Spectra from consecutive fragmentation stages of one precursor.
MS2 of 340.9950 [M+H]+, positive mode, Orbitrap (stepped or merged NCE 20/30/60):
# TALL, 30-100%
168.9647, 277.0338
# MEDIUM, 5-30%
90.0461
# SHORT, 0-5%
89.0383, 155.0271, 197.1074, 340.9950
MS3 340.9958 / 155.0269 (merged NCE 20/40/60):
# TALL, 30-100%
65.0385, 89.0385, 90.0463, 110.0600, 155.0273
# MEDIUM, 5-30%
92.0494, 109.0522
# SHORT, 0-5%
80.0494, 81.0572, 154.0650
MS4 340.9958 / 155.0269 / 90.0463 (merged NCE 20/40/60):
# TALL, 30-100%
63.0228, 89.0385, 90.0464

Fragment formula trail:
C13H14BrN2O2S+, minus C7H7BrO gives C6H7N2OS+
1. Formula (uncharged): C13H13BrN2O2S
2. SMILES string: Cc1ccc(NS(=O)(=O)Cc2ccc(Br)cc2)nc1
